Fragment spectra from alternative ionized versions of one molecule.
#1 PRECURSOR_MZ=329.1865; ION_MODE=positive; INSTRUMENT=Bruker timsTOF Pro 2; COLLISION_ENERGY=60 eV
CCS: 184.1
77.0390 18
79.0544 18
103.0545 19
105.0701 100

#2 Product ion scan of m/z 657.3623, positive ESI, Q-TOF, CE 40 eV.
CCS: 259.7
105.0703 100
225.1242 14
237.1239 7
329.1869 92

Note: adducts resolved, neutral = 328.1792 from 329.1865 as [M+H]+; 328.1775 from 657.3623 as [2M+H]+.
{"formula": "C19H24N2O3", "fragments": "from the [M+H]+ precursor, 105.0701 C8H9+; 103.0545 C8H7+; 79.0544 C6H7+; 77.0390 C6H5+", "smiles": "c1(CN2CC(C(=O)N3CC(O)(C4CC4)C3)CC2=O)ccc(C)cc1", "name": "4-(3-cyclopropyl-3-hydroxyazetidine-1-carbonyl)-1-[(4-methylphenyl)methyl]pyrrolidin-2-one"}
